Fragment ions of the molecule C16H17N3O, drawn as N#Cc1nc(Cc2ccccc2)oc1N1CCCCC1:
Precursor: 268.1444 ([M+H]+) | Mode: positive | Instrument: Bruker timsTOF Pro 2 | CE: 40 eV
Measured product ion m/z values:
91.0545 100 C7H7+
190.0980 57 C10H12N3O+
150.1032 29 C8H12N3+
123.0921 10 C7H11N2+
112.0762 9
108.0559 7 C5H6N3+
133.0763 6 C8H9N2+
94.0404 5 C4H4N3+
122.0719 5 C6H8N3+
95.0607 5
122.0353 5 C5H4N3O+
134.0352 4 C6H4N3O+
148.0875 4 C8H10N3+
96.0809 4
121.0766 4 C7H9N2+
268.1453 3 C16H18N3O+
Ion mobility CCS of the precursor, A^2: 168.5
